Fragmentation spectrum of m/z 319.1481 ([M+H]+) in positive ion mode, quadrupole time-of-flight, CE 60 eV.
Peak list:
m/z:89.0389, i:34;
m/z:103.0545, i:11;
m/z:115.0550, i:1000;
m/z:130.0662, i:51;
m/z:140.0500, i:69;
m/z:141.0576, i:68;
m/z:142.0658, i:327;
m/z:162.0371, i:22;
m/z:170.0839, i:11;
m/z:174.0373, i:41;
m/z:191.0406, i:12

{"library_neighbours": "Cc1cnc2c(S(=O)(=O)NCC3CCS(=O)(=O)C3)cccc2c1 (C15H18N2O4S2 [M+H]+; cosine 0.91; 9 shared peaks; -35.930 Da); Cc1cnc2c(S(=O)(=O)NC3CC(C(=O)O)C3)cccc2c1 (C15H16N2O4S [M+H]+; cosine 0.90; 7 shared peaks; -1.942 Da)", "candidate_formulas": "C10H22N8S2 (-0.2 ppm), C17H22N2O2S (+2.0 ppm), C14H20F2N2O4 (+5.4 ppm), C11H25Cl2FN4O (+5.9 ppm), C19H23ClO2 (+6.8 ppm); 45 CHNOPSFCl formulas within 10 ppm", "formula": "C17H22N2O2S", "fragments": "142.0658 C10H8N+, 141.0576 C10H7N+, 140.0500 C10H6N+, 130.0662 C9H8N+", "name": "N-(cyclopropylmethyl)-3-methyl-N-propylquinoline-8-sulfonamide", "smiles": "CCCN(CC1CC1)S(=O)(=O)c1cccc2cc(C)cnc12"}
